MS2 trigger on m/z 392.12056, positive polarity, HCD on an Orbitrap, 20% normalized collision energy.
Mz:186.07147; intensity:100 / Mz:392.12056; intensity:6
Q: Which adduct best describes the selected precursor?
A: [M+H]+
Q: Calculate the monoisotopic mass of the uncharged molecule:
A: 391.1132
Q: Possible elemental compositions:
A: C22H15F2N3O2 (+0.1 ppm), C11H18ClF4N7O2 (-3.5 ppm), C15H12F3N9O (+4.1 ppm), C11H26ClN5O4S2 (+4.6 ppm); 71 CHNOPSFCl formulas within 5 ppm
Q: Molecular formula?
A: C22H15F2N3O2
Q: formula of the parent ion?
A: C22H16F2N3O2+
Q: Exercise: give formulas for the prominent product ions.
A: 186.07147 C12H9FN+
Q: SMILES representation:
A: Fc1cccc(C(NC(=O)c2cc(=O)[nH]c3ccc(F)cc23)c2ccccn2)c1
